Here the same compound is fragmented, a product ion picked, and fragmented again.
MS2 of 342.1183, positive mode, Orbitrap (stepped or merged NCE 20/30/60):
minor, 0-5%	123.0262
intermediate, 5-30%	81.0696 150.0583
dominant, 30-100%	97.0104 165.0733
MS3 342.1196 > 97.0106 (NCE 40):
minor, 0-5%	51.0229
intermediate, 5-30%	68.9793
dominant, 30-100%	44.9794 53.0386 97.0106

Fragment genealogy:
C16H24NO3S2+ -(C11H19NO3S)-> C5H5S+
adduct: [M+H]+
formula: C16H23NO3S2
smiles: CS(=O)(=O)C1CCN(C(=O)C2(c3cccs3)CCCCC2)C1
